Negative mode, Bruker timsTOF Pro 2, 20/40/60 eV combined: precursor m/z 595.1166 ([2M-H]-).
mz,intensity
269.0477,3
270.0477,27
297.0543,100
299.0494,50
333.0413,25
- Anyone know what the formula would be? C15H11ClN4O
- Ion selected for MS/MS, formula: C30H21Cl2N8O2-
